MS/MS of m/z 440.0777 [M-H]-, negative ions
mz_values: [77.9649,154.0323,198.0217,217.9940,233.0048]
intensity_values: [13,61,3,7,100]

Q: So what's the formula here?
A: C18H23N3O4S3
Q: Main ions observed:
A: 77.9649 NO2S-
Q: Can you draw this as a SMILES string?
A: CN(C)C(=O)c1csc(S(=O)(=O)N2CCC(C(=O)NCc3cccs3)CC2)c1
Q: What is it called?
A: 1-{[4-(DIMETHYLCARBAMOYL)THIOPHEN-2-YL]SULFONYL}-N-[(THIOPHEN-2-YL)METHYL]PIPERIDINE-4-CARBOXAMIDE
Q: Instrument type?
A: Orbitrap ID-X
Q: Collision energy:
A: NCE 45%
